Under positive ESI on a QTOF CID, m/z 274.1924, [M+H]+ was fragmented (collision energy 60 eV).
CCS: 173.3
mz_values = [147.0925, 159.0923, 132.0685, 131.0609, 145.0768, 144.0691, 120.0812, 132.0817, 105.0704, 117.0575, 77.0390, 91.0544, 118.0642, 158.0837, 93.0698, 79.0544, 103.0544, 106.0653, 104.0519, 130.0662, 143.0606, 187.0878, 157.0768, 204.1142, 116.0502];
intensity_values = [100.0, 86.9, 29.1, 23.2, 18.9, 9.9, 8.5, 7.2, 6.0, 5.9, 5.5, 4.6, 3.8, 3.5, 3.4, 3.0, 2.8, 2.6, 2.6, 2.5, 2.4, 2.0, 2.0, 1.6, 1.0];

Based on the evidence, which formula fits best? C16H23N3O
Double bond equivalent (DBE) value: 7
In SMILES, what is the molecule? Cc1cc2ncn(CC(=O)NC(C)C(C)C)c2cc1C
